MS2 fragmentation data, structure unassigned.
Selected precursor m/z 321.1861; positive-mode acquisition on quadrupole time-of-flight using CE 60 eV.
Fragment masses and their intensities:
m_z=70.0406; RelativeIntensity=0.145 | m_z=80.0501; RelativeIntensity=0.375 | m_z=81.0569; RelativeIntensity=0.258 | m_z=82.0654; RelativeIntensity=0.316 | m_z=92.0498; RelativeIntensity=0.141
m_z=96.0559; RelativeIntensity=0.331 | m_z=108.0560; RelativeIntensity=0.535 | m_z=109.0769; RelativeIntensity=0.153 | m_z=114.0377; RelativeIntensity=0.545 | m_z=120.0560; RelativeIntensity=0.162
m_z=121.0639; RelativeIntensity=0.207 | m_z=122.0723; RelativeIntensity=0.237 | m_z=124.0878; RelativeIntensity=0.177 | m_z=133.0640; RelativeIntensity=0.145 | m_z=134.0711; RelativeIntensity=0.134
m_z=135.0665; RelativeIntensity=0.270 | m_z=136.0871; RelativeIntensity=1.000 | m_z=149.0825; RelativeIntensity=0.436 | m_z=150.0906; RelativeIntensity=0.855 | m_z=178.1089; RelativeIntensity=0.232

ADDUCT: [M+H]+
FORMULA: C15H24N6S
SMILES: CC(C)c1nsc(N2CCC(c3nncn3C(C)C)CC2)n1
